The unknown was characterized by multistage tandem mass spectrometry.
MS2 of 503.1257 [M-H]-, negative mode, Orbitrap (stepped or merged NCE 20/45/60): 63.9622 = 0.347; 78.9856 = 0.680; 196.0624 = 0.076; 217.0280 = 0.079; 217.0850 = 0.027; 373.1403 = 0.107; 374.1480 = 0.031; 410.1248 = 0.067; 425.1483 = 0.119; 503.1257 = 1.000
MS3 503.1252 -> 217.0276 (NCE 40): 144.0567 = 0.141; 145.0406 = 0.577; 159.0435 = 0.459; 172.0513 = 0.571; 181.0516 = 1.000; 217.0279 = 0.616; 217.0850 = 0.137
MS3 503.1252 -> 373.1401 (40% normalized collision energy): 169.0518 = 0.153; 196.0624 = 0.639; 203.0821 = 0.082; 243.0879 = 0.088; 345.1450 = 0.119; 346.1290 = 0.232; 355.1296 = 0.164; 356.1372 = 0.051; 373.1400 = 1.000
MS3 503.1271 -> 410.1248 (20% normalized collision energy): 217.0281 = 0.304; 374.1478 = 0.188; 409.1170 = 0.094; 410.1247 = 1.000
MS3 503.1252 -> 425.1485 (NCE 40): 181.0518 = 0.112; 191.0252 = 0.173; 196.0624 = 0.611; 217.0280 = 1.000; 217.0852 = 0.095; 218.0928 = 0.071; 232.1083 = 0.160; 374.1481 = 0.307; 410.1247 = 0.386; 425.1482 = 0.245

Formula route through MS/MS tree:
C22H24ClN6O4S- -(CH2O2S)-> C21H22ClN6O2-
FORMULA: C22H25ClN6O4S
CLASS: Organoheterocyclic compounds > Oxazinanes > Morpholines
SMILES: c1(Cl)cnc(Nc2ccc(N3CCOCC3)cc2OC)nc1Nc1ccccc1NS(C)(=O)=O
